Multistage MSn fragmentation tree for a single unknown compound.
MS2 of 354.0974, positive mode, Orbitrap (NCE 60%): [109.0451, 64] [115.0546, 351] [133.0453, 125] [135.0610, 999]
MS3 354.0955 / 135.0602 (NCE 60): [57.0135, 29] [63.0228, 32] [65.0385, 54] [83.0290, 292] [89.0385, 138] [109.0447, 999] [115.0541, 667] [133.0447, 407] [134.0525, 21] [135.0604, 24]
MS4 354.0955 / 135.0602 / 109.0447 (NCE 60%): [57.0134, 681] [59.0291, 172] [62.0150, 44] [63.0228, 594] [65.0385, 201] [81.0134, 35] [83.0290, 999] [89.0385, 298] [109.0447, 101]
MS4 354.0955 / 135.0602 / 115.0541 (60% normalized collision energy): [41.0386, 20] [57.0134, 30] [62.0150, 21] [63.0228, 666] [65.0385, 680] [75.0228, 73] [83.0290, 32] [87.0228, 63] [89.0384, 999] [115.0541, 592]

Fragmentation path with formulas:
C20H17FNO2S+, minus C11H9NO2S gives C9H8F+, minus C2H2 gives C7H6F+
C20H17FNO2S+, minus C11H9NO2S gives C9H8F+, minus FH gives C9H7+
Adduct	[M+H-H2O]+
Formula	C20H18FNO3S
Smiles	O=C(NCC(O)c1ccc(-c2ccco2)s1)C1(c2ccc(F)cc2)CC1
